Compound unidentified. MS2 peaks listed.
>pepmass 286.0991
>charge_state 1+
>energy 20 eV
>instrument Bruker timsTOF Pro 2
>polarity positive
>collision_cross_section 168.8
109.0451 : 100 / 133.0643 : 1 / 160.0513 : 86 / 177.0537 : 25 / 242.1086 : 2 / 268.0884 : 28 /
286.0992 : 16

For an [M+H]+ ion, the uncharged species has mass 286.0991 - 1.0073 = 285.0918 Da.
Only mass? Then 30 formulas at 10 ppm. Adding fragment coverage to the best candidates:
C15H12FN3O2 +1.6 ppm, 99%
C12H13F2N3O3 -2.4 ppm, 87%
C10H13ClFN7 +4.6 ppm, 77%
C8H9F2N9O +7.1 ppm, 77%
The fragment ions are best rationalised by C15H12FN3O2 (delta +1.6 ppm, RDBE 11).
Assigned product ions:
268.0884 C15H11FN3O+, loss of water (H2O)
177.0537 C8H7N3O2+, loss of C7H6F
109.0451 C7H6F+, loss of C8H7N3O2; fluorobenzyl
Give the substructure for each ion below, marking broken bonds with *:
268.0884 *C(=O)c1n[nH]c2ccc(NCc3cccc(F)c3)cc12
177.0537 *Nc1ccc2[nH]nc(C(=O)O)c2c1
109.0451 *Cc1cccc(F)c1
With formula C15H12FN3O2, the structure that explains the spectrum is c1ccc(F)cc1CNc1ccc2[nH]nc(C(=O)O)c2c1.
